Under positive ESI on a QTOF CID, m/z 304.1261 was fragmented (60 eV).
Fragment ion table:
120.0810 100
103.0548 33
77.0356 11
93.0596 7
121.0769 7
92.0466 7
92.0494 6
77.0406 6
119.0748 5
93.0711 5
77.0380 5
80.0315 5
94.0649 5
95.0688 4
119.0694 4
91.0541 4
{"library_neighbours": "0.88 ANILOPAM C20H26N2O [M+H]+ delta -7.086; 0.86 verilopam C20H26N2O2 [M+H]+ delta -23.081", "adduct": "[M+H]+", "neutral_mass": "303.1195", "formula": "C13H16F3N3O2", "fragments": "120.0810 C8H10N+; 103.0548 C8H7+; 92.0494 C6H6N+; 80.0315 C2H4F2N+; 77.0380 C6H5+", "rdbe": "6", "smiles": "CC(=O)Nc1cccc(C(C)NC(=O)NCC(F)(F)F)c1"}
